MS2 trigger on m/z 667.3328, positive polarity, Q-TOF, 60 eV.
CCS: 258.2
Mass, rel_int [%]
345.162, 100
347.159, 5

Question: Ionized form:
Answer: [2M+Na]+
Question: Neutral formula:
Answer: C17H26N2O2S
